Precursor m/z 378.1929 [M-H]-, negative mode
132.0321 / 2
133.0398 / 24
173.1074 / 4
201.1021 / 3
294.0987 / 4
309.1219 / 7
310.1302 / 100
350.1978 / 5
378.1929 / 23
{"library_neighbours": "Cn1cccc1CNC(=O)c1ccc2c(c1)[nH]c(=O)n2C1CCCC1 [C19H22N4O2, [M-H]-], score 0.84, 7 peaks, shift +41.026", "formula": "C21H25N5O2", "smiles": "CN(C)c1cc(CNC(=O)c2ccc3c(c2)[nH]c(=O)n3C2CCCC2)ccn1", "instrument": "Orbitrap ID-X", "collision_energy": "NCE 45"}
